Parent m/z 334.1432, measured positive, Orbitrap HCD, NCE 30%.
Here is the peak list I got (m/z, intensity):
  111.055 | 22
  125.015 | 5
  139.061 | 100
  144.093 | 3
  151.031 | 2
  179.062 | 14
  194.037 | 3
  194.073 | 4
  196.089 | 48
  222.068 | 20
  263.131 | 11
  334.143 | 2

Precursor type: [M+H]+. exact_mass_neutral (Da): 333.1356. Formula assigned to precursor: C16H21ClN5O+. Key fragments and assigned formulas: 222.068 C12H13ClNO+, 196.089 C11H15ClN+, 194.073 C11H13ClN+, 194.037 C10H9ClNO+, 179.062 C11H12Cl+, 139.061 C5H7N4O+, 125.015 C7H6Cl+, 111.055 C5H7N2O+. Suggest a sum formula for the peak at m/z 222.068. C12H13ClNO+. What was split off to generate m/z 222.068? C4H8N4. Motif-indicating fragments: 125.015 = chlorobenzyl. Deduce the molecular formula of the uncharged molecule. C16H20ClN5O. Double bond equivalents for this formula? 9. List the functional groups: urea, benzene ring, piperidine, aryl chloride. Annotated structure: Cc1c(NC(=O)N2CCC(c3ccc(Cl)cc3)CC2)nnn1C.
